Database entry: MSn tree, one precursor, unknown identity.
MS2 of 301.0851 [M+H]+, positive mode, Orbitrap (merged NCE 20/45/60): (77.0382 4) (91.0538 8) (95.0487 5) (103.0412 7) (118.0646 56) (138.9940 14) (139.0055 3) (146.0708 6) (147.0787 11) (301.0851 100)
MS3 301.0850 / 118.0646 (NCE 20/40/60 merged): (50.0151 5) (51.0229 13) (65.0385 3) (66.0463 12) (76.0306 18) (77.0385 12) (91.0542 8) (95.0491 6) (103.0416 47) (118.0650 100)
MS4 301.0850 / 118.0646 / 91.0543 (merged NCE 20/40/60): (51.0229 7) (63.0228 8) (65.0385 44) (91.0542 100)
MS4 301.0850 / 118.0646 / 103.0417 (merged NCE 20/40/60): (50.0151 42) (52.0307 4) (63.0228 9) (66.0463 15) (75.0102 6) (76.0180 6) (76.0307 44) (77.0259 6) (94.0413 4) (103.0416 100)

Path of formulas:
C15H14ClN4O+, minus C7H6ClN3O gives C8H8N+, minus CHN gives C7H7+
C15H14ClN4O+, minus C7H6ClN3O gives C8H8N+, minus CH3 gives C7H5N+
{"formula": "C15H13ClN4O", "smiles": "Cn1nnc2cc(CNC(=O)c3cccc(Cl)c3)ccc21", "name": "3-CHLORO-N-[(1-METHYL-1H-1,2,3-BENZOTRIAZOL-5-YL)METHYL]BENZAMIDE"}
